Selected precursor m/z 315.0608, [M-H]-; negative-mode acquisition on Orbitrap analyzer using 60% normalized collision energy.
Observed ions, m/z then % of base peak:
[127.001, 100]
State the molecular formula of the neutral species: C16H13FN2O2S
What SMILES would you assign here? O=c1[nH]c2ccccc2c(=O)n1CCSc1ccc(F)cc1
